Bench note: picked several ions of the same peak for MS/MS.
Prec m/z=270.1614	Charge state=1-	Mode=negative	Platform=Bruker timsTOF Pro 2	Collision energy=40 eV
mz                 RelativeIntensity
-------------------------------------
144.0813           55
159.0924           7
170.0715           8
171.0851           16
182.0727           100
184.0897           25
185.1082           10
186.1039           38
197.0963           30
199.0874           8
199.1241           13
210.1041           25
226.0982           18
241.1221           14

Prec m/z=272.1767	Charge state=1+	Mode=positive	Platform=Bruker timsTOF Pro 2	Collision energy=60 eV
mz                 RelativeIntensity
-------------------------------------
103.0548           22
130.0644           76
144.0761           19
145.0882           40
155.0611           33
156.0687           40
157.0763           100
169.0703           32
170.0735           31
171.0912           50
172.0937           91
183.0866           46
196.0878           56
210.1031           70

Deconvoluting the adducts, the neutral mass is 271.1687 from 270.1614 as [M-H]-, 271.1694 from 272.1767 as [M+H]+.
Q: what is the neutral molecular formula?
C16H21N3O
Major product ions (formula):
from the [M+H]+ precursor, 210.1031 C13H12N3+, 196.0878 C12H10N3+, 171.0912 C11H11N2+, 157.0763 C10H9N2+, 156.0687 C10H8N2+
Title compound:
1-(1-{[6-(propan-2-yl)quinazolin-4-yl]amino}cyclopropyl)ethan-1-ol
Structural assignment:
CC(C)c1ccc2ncnc(NC3(C(C)O)CC3)c2c1
